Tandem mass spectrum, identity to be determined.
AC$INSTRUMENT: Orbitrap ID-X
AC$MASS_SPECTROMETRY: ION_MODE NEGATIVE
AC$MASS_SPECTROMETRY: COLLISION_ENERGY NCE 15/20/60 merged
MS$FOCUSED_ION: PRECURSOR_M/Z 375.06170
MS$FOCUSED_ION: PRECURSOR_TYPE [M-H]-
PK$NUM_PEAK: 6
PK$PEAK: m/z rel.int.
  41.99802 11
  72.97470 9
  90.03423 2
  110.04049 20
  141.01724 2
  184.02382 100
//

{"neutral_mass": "376.0693", "precursor_ion": "C18H13F2N2O3S-", "fragments": "184.02382 C8H7FNOS-, 110.04049 C6H5FN-, 72.97470 C2HOS-, 41.99802 CNO-", "diagnostic_ions": "41.99802 = cyanate", "formula": "C18H14F2N2O3S", "rdbe": "12", "groups": "amide, imide, thioether, benzene ring, aryl fluoride", "smiles": "O=C(CSC1CC(=O)N(c2ccc(F)cc2)C1=O)Nc1cccc(F)c1", "name": "N-(3-fluorophenyl)-2-[1-(4-fluorophenyl)-2,5-dioxopyrrolidin-3-yl]sulfanylacetamide"}
